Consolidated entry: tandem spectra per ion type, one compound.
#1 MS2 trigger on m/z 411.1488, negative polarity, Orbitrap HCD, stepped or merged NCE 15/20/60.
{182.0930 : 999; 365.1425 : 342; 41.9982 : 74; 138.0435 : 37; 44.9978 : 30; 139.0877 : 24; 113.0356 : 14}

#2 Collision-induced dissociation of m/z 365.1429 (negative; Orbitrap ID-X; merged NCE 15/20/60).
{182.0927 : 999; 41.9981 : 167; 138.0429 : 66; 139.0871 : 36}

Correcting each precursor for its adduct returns 366.1506 from 411.1488 as [M+HCOO]-, 366.1502 from 365.1429 as [M-H]-.
Question: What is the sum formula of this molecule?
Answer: C17H20F2N4O3
Question: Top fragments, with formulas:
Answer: from the [M-H]- precursor, 182.0927 C8H12N3O2-, 139.0871 C7H11N2O-, 138.0429 C6H6N2O2-, 41.9981 CNO-
Question: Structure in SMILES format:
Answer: CC(NC(=O)N1CCC2(CC1)NC(=O)N(C)C2=O)c1cccc(F)c1F
